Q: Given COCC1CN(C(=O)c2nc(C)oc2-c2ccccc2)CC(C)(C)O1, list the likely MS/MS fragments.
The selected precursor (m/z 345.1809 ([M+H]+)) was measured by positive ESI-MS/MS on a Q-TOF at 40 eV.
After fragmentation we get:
m/z	I(rel)	label
186.056	1.00	C11H8NO2+
130.066	0.39	C9H8N+
158.061	0.35	C10H8NO+
105.034	0.27
103.055	0.08
84.081	0.06	C5H10N+
77.039	0.04	C6H5+
110.097	0.03	C7H12N+
71.049	0.02	C4H7O+
